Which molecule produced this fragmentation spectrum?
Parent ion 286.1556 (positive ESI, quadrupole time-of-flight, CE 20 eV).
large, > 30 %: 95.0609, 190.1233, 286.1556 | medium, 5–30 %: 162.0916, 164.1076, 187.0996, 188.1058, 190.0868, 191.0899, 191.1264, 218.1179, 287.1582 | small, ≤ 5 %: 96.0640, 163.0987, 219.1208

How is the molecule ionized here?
[M+H]+
Which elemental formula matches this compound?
C16H19N3O2
Write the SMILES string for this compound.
COc1cccc2c1N(C(=O)C(C)n1cccn1)CCC2
Any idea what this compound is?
1-(8-methoxy-1,2,3,4-tetrahydroquinolin-1-yl)-2-(1H-pyrazol-1-yl)propan-1-one
